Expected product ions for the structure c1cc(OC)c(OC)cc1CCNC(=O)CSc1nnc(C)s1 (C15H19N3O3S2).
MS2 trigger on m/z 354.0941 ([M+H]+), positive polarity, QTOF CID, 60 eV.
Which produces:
m/z|Rel. Int.
69.0448|88
101.0170|64
107.0493|63
121.0648|62
134.0725|70
135.0442|87
150.0678|100
165.0919|65
